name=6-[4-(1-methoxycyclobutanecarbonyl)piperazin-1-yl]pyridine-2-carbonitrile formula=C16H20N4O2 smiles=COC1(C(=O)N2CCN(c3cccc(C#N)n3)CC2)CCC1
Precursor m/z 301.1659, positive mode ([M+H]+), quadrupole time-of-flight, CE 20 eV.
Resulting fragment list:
ProductMz	85.065	146.072	172.088	173.087	189.114	241.145	269.140	301.166
Abundance	100	3	11	3	16	5	62	21
label	C5H9O+	C8H8N3+	C10H10N3+	-	C10H13N4+	C14H17N4+	C15H17N4O+	C16H21N4O2+
Collision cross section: 164.9
